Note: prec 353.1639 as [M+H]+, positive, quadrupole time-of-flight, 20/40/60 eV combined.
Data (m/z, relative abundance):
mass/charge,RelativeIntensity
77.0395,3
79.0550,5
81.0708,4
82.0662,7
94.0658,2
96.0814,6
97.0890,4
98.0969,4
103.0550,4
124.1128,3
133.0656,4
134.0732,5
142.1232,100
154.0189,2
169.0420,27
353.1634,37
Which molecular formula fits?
C18H25ClN2O3
Structure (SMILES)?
c1(Cl)cc(OC)ccc1CCNC(=O)N1CCOC(C)(C2CC2)C1
